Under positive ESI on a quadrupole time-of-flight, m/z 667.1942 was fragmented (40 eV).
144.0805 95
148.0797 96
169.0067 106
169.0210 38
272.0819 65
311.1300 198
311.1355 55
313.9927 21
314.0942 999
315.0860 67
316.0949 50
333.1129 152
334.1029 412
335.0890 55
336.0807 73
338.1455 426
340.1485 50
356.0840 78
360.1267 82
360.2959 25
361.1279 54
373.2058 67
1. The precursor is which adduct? [2M+H]+
2. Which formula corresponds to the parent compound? C16H16FN3O2S
3. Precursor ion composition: C32H33F2N6O4S2+
4. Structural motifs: amide, benzene ring, pyrrolidine, thiazole
5. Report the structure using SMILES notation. O=C(C)Nc1nc(C(=O)N2CCC(F)(c3ccccc3)C2)cs1
